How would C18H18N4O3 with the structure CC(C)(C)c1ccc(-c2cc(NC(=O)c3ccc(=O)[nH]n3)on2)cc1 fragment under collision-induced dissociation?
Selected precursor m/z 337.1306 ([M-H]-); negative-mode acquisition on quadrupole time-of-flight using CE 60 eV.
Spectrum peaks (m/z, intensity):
strong at m/z 120.0199 [C5H2N3O-]	95.0250 [C4H3N2O-]	156.0815 [C11H10N-]	149.0231	123.0197 [C5H3N2O2-]	199.0866 [C12H11N2O-]	106.0169 [C5H2N2O-].
medium at m/z 122.0123 [C5H2N2O2-]	92.0139	121.0279	133.0276	207.0928	178.0258	277.1132	107.0249 [C5H3N2O-]	92.9984.
Ion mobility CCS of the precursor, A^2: 194.2
